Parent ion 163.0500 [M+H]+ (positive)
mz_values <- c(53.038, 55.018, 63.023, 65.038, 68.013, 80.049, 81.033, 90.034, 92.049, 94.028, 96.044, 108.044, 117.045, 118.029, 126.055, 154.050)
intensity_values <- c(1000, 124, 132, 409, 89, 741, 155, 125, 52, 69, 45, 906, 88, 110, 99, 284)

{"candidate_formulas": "C8H6N2O2 (-1.3 ppm)", "formula": "C8H6N2O2", "fragments": "117.045 C7H5N2+", "groups": "carboxylic acid, pyridine, imidazole", "smiles": "O=C(O)c1ccc2cncn2c1", "instrument": "Orbitrap ID-X", "collision_energy": "60% (normalized)"}
